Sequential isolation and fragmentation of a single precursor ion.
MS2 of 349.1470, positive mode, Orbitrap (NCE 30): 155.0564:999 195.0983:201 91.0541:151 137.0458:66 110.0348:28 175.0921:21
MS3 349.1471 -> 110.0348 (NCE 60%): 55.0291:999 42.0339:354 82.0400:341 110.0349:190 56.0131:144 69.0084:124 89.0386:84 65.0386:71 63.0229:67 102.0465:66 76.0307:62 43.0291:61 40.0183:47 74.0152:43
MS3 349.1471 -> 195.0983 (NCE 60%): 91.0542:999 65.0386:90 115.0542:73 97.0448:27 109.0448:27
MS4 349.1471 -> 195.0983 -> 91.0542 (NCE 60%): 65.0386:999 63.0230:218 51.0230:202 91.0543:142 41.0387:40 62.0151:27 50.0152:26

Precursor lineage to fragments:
C17H19F2N4O2+ -(C13H15F2NO)-> C4H4N3O+
C17H19F2N4O2+ -(C5H6N4O2)-> C12H13F2+ -(C5H6F2)-> C7H7+
Question: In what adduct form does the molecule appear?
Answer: [M+H]+
Question: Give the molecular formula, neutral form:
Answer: C17H18F2N4O2
Question: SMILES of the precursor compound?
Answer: O=C(NO)c1cnc(NC2(c3ccccc3)CCC(F)(F)CC2)nc1
